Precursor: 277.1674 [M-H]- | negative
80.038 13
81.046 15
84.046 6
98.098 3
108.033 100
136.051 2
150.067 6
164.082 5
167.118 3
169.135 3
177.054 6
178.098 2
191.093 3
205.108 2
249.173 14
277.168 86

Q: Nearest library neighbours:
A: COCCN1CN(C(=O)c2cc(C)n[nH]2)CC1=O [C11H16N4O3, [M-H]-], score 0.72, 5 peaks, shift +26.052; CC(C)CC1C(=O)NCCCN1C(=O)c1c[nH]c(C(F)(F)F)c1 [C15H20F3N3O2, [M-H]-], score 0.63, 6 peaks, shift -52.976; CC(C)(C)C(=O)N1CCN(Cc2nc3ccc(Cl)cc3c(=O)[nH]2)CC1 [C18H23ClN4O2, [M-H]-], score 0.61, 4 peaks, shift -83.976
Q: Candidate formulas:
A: C14H22N4O2 (+1.4 ppm), C11H23FN4O3 (-2.7 ppm), C13H27ClN2O2 (-5.1 ppm); 7 CHNOPSFCl formulas within 10 ppm
Q: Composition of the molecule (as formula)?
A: C14H22N4O2
Q: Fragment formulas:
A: 249.173 C13H21N4O-; 177.054 C8H7N3O2-; 164.082 C8H10N3O-; 150.067 C7H8N3O-; 108.033 C5H4N2O-; 84.046 C4H6NO-; 81.046 C4H5N2-; 80.038 C4H4N2-
Q: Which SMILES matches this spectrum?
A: Cc1[nH]ncc1C(=O)N1CCN(CC(C)C)C(=O)C1C
Q: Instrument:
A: Bruker timsTOF Pro 2
Q: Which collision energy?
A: 40 eV
Q: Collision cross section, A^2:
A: 172.6
